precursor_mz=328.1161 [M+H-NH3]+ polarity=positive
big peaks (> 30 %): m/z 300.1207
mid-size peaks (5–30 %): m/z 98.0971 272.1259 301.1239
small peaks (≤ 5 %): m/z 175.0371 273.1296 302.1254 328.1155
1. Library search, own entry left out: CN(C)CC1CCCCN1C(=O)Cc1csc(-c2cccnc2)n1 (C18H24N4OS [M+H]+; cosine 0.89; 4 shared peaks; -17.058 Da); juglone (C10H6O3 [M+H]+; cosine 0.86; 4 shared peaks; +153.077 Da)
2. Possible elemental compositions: C16H19F3N2O3 (+1.7 ppm), C15H30Cl2O2S (+3.0 ppm), C12H18F2N8S (+3.1 ppm); 70 CHNOPSFCl formulas within 10 ppm
3. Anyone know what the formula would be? C16H19F3N2O3
4. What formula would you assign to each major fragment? 300.1207 C15H17F3NO2+, 272.1259 C14H17F3NO+, 98.0971 C6H12N+
5. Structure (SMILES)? CN(C(=O)COc1cccc(C(F)(F)F)c1)C1(C(N)=O)CCCC1
6. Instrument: Bruker timsTOF Pro 2
7. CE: 20 eV
8. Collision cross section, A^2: 169.4
